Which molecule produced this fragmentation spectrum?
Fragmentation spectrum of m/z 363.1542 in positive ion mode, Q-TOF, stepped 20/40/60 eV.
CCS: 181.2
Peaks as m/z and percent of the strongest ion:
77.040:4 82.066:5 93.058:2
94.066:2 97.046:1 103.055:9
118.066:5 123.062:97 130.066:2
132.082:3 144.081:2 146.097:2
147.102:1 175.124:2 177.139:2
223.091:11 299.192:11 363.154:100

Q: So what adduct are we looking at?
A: [M+H]+
Q: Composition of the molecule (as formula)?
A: C19H23FN2O2S
Q: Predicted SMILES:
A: Cc1ccc(CS(=O)(=O)N2CCC(Cc3cccnc3)CC2)c(F)c1
Q: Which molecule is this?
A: 3-({1-[(2-fluoro-4-methylphenyl)methanesulfonyl]piperidin-4-yl}methyl)pyridine
